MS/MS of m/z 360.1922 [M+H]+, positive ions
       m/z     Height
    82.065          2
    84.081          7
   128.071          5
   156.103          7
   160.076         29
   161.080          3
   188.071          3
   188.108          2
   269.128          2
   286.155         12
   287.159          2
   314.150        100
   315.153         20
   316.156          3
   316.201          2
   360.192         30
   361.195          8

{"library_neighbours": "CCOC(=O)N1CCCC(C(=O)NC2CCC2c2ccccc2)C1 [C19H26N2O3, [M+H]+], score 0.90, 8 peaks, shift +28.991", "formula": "C19H25N3O4", "diagnostic_ions": "84.081 = tetrahydropyridinium (piperidine type)", "smiles": "CCOC(=O)N1CCC(NC(=O)Cn2ccc3cc(OC)ccc32)CC1", "instrument": "Bruker timsTOF Pro 2", "collision_energy": "20 eV", "ccs": "189.9"}
